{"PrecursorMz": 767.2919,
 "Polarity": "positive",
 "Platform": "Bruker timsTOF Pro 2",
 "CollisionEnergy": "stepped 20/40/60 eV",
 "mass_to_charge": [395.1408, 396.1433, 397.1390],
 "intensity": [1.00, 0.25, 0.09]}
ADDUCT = [2M+Na]+
NEUTRAL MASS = 372.1508
FORMULA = C20H24N2O3S
PRECURSOR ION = C40H48N4NaO6S2+
